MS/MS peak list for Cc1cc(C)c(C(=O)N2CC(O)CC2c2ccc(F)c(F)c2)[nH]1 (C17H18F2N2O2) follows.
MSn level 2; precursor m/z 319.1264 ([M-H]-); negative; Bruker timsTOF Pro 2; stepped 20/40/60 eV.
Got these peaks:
Ion m/z      I(rel)
-------------------------
94.0660      24
97.0406      25
243.0923     9
273.1156     100
319.1274     69
